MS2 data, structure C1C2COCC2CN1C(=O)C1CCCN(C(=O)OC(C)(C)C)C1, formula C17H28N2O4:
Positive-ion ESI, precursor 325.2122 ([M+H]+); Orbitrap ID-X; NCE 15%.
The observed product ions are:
225.160	23	C12H21N2O2+
251.139	8	C13H19N2O3+
269.149	100	C13H21N2O4+
